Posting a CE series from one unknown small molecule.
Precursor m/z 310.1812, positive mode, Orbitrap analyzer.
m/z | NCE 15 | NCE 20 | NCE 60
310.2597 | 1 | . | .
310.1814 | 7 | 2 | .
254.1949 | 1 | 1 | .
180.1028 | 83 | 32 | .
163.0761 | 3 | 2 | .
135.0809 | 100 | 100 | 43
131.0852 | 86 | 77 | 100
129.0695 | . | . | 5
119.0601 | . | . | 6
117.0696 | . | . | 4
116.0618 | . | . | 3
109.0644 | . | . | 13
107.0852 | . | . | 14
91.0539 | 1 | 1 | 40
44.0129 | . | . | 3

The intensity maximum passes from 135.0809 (C9H11O+) at low energy to 131.0852 (C10H11+) at high energy.
adduct	[M+H]+
formula	C20H23NO2
smiles	Cc1cccc(OC(C)C(=O)NC2CCCc3ccccc32)c1
